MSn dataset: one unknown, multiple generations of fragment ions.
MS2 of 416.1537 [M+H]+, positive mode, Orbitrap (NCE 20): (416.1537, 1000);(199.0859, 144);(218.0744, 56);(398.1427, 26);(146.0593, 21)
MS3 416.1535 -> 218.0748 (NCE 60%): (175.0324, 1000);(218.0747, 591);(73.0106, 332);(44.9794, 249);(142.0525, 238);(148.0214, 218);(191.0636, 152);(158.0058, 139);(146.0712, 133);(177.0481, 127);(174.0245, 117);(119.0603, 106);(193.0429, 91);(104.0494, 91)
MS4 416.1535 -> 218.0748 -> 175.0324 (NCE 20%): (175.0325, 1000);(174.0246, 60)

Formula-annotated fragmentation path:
C23H22N5OS+ -(C12H10N2O)-> C11H12N3S+ -(C2H5N)-> C9H7N2S+
formula	C23H21N5OS
smiles	Cc1csc(-c2ccc(N3CCN(C(=O)c4ccc5ccccc5n4)CC3)nc2)n1
name	2-{4-[5-(4-METHYL-1,3-THIAZOL-2-YL)PYRIDIN-2-YL]PIPERAZINE-1-CARBONYL}QUINOLINE
